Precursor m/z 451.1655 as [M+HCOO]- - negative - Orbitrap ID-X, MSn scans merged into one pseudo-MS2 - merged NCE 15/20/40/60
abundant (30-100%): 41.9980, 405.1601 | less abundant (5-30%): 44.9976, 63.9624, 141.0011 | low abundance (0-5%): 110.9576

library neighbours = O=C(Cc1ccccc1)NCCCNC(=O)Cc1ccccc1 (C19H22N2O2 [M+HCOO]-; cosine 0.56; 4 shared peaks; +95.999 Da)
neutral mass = 406.1675
candidate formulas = C19H26N4O4S (-0.4 ppm), C20H32Cl2O4 (-1.2 ppm), C13H32Cl2N6O2S (-2.8 ppm), C17H33Cl2FO5 (-4.0 ppm), C16H33ClF2N2OS2 (-4.4 ppm); 75 CHNOPSFCl formulas within 5 ppm
formula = C19H26N4O4S
precursor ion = C20H27N4O6S-
fragments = 405.1601 C19H25N4O4S-; 141.0011 C6H5O2S-; 63.9624 O2S-; 41.9980 CNO-
neutral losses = CH2O2 (formic acid from the adduct) to 405.1601
smiles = CC1CCN(CCNC(=O)c2nc(CCS(=O)(=O)c3ccccc3)no2)CC1
name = 3-[2-(BENZENESULFONYL)ETHYL]-N-[2-(4-METHYLPIPERIDIN-1-YL)ETHYL]-1,2,4-OXADIAZOLE-5-CARBOXAMIDE
